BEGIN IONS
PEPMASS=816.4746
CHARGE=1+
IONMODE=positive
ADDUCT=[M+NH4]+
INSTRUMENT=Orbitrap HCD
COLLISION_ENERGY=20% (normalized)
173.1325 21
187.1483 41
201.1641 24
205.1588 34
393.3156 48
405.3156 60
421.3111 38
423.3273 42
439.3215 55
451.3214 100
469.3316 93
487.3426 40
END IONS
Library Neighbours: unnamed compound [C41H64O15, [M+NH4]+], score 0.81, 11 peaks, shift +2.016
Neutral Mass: 798.4402
Formula: C41H66O15
Precursor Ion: C41H70NO15+
Smiles: CC1(CO)CCC2(C(=O)OC3OC(CO)C(O)C(O)C3O)CCC3(C)C(=CCC4C5(C)CC(O)C(OC6OCC(O)C(O)C6O)C(C)(CO)C5CCC43C)C2C1
